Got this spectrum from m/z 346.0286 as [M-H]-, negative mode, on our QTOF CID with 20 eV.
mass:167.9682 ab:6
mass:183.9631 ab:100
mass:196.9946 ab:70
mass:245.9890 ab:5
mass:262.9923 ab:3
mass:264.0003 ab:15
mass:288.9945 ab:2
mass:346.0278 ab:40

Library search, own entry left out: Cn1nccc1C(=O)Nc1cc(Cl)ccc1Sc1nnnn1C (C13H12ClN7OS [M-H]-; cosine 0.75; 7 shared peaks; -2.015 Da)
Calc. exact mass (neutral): 347.0356
Formula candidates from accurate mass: C13H10ClN7OS (+0.8 ppm), C11H6FN9O2S (+2.8 ppm), C14H11ClN5O2P (+5.7 ppm); 115 CHNOPSFCl formulas within 10 ppm
Based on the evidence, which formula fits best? C13H10ClN7OS
Which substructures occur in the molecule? amide, benzene ring, aryl chloride
Assigned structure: c1(Sc2ccc(Cl)cc2NC(=O)c2cnccn2)nnnn1C
